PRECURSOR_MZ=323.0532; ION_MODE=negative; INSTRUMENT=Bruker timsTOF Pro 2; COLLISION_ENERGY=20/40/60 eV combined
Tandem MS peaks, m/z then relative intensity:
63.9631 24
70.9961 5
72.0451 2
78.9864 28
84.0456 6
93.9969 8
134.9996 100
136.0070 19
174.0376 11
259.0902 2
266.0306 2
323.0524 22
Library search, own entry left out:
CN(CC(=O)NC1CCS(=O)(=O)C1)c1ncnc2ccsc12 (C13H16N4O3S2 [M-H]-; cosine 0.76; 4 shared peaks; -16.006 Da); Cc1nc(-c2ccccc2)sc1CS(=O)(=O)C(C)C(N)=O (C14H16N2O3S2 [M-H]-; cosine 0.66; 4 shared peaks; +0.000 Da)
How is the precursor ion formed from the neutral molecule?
[M-H]-
Formulas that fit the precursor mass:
C14H16N2O3S2 (+0.7 ppm), C19H13FO2S (-4.8 ppm), C15H17O4PS (+6.0 ppm); 95 CHNOPSFCl formulas within 10 ppm
Which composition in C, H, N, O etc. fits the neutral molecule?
C14H16N2O3S2
Annotate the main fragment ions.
174.0376 C10H8NS-; 136.0070 C3H6NO3S-; 134.9996 C3H5NO3S-; 93.9969 CH4NO2S-; 78.9864 CH3O2S-; 63.9631 O2S-
Identify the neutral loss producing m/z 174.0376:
C4H7NO3S
Predicted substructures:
amide, sulfone, benzene ring, thiazole
Structure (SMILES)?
s1c(-c2ccccc2)nc(C)c1CS(=O)(=O)CC(=O)NC
What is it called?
N-methyl-2-[(4-methyl-2-phenyl-1,3-thiazol-5-yl)methanesulfonyl]acetamide
